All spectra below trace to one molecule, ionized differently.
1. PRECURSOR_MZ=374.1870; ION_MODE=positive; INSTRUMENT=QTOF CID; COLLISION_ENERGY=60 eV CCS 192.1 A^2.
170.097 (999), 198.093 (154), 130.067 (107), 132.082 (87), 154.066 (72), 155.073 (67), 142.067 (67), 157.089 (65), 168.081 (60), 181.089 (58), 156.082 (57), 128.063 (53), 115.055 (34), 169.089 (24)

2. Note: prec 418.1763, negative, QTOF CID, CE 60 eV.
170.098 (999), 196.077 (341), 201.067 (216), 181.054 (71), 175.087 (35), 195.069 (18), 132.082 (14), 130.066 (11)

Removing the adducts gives 373.1797 from 374.1870 as [M+H]+, 373.1781 from 418.1763 as [M+HCOO]-.
Anyone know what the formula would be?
C23H23N3O2
Assign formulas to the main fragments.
from the [M+HCOO]- precursor, 201.067 C11H9N2O2-, 196.077 C13H10NO-, 181.054 C12H7NO-, 175.087 C10H11N2O-, 170.098 C12H12N-
Elucidated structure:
Cc1nc2ccccc2c(C)c1CC(=O)N1Cc2ccccc2CC1C(N)=O
